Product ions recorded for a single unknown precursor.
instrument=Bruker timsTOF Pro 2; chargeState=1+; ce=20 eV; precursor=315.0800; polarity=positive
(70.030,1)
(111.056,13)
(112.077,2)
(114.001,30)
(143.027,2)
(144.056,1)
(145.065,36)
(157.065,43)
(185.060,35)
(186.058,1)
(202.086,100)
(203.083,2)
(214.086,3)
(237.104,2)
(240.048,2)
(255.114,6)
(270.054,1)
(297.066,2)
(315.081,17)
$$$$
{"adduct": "[M+H]+", "neutral_mass": "314.0725", "precursor_ion": "C16H15N2O3S+", "fragments": "202.086 C12H12NO2+, 185.060 C12H9O2+, 157.065 C11H9O+, 145.065 C10H9O+, 114.001 C4H4NOS+", "formula": "C16H14N2O3S", "rdbe": "11", "groups": "amide, benzene ring, thiazole", "smiles": "c1ccc2cc(OCC(=O)NCc3csc(=O)[nH]3)ccc2c1"}
